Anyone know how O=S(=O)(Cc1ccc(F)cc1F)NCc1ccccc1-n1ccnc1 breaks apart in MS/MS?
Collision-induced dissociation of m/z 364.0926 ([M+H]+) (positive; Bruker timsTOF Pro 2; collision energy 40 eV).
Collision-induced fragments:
127.036 | 57% = C7H5F2+
130.066 | 5%
144.069 | 4%
155.061 | 4%
156.069 | 3% = C10H8N2+
157.077 | 25%
169.069 | 5%
170.073 | 5%
172.088 | 100%
220.055 | 6%
283.105 | 3%
364.093 | 3% = C17H16F2N3O2S+
Ion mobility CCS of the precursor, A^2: 176.9
